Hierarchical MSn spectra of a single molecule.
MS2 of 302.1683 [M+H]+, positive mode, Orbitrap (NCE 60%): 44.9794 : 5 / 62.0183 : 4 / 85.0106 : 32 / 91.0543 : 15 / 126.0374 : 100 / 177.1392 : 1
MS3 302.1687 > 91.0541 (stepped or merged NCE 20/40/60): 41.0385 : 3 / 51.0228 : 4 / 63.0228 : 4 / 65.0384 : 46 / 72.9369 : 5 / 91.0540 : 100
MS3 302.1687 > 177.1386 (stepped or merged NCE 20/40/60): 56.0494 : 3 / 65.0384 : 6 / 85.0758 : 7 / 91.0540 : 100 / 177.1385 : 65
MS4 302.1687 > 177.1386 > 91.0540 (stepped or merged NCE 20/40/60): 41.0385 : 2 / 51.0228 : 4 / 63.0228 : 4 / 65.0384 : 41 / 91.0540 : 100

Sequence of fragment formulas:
C17H24N3S+ -(C10H17N3S)-> C7H7+
C17H24N3S+ -(C6H7NS)-> C11H17N2+ -(C4H10N2)-> C7H7+
FORMULA: C17H23N3S
SMILES: Cc1nc(C)c(CN2CCN(Cc3ccccc3)CC2)s1
NAME: 1-benzyl-4-[(2,4-dimethyl-1,3-thiazol-5-yl)methyl]piperazine
